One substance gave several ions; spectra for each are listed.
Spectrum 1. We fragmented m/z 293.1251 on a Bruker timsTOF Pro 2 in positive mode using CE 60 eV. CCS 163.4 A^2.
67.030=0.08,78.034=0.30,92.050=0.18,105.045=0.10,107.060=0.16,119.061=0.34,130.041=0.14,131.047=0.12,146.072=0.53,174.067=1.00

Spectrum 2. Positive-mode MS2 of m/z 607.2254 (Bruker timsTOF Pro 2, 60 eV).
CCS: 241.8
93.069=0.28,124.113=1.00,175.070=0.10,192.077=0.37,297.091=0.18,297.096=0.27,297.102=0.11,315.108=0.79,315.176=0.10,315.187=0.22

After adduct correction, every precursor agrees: 292.1178 from 293.1251 as [M+H]+, 292.1181 from 607.2254 as [2M+Na]+.
1. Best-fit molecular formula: C13H16N4O4
2. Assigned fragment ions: from the [M+H]+ precursor, 174.067 C9H8N3O+, 146.072 C8H8N3+, 130.041 C7H4N3+
3. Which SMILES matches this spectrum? COC(=O)C(CO)NC(=O)c1cnn2c(C)cc(C)nc12
